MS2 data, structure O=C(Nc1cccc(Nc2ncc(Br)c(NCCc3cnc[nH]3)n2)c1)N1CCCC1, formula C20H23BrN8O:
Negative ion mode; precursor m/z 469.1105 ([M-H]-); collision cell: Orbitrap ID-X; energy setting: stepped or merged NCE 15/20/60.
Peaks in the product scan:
>30%	78.9184 [Br-]; 158.0354; 398.0354 [C16H13BrN7O-]
5-30%	224.0570; 303.9827 [C11H7BrN5O-]; 469.1092 [C20H22BrN8O-]
<5%	144.9402; 318.1097 [C16H12N7O-]
